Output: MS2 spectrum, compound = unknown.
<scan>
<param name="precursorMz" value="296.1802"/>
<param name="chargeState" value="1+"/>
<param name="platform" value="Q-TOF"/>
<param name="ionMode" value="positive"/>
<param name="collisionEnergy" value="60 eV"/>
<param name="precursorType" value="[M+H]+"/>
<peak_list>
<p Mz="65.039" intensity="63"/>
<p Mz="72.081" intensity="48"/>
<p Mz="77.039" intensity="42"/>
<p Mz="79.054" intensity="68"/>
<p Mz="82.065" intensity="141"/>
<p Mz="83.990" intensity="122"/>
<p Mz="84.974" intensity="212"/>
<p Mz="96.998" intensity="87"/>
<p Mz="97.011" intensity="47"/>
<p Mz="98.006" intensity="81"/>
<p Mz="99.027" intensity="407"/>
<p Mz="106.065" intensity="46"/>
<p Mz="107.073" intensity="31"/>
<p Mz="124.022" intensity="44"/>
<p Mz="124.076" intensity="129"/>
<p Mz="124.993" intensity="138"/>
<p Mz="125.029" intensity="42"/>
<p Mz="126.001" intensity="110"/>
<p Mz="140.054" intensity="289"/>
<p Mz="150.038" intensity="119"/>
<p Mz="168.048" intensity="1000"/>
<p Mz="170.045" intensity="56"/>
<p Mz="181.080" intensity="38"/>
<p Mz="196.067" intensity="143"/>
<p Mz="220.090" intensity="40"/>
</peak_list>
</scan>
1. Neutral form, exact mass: 295.1718
2. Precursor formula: C15H26N3OS+
3. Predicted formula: C15H25N3OS
4. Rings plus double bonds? 5
5. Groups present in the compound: amide; tertiary amine; piperazine; thiazole
6. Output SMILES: C(=O)(c1csc(CC(C)C)n1)N1CC(C)N(C)C(C)C1
